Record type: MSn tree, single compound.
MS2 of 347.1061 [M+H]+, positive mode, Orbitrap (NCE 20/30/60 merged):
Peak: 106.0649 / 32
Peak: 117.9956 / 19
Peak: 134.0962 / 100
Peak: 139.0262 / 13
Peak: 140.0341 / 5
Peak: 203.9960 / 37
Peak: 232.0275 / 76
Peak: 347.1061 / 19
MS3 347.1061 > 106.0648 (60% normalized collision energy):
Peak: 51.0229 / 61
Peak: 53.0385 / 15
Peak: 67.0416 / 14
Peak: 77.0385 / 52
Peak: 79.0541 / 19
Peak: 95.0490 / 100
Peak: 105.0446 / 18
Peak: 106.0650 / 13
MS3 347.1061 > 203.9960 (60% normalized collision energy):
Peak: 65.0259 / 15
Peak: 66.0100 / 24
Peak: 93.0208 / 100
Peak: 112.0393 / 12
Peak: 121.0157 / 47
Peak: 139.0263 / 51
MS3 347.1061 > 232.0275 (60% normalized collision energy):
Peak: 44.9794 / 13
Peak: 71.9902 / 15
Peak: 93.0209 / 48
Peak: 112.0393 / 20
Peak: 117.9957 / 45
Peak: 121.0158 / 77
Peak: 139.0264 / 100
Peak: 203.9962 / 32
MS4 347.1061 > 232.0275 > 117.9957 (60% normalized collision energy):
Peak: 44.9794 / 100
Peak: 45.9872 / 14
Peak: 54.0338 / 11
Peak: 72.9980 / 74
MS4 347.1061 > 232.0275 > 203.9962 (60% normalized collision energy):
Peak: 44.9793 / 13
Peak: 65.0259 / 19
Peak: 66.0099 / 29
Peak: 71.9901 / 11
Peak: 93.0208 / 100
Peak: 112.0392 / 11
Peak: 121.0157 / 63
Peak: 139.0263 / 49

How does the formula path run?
C17H19N2O4S+ -(C10H11NO4S)-> C7H8N+
FORMULA: C17H18N2O4S
SMILES: CCS(=O)(=O)c1c[nH]c(=O)c(C(=O)N2CCCc3ccccc32)c1
